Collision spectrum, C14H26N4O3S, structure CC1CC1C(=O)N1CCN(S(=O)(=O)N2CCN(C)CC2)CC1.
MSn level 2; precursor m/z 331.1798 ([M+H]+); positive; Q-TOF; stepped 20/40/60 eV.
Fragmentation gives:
163.055 = 100%
331.180 = 21% [C14H27N4O3S+]
99.093 = 20% [C5H11N2+]
97.077 = 7% [C5H9N2+]
249.138 = 4% [C9H21N4O2S+]
83.051 = 3%
